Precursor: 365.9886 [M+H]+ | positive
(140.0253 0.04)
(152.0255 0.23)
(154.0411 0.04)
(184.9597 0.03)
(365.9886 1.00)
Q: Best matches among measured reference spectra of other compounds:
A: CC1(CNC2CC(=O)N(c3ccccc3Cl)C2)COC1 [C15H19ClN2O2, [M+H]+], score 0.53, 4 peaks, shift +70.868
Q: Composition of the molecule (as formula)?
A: C16H13BrClNO2
Q: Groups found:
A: lactam, benzene ring, aryl chloride, aryl bromide
Q: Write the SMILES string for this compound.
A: Brc1ccc2c(c1)CN(c1c(C)cccc1Cl)C(=O)CO2
Q: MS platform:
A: Orbitrap ID-X
Q: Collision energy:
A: NCE 20
